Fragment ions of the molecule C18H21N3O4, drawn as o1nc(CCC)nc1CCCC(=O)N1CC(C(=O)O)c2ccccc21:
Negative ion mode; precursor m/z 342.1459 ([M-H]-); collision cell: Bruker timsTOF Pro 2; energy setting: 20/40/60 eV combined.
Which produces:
BEGIN PEAKS
1) 118.066	100 <C8H8N->
2) 298.154	76 <C17H20N3O2->
3) 116.050	15 <C8H6N->
4) 160.076	5 <C10H10NO->
END PEAKS
CCS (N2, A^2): 258.1
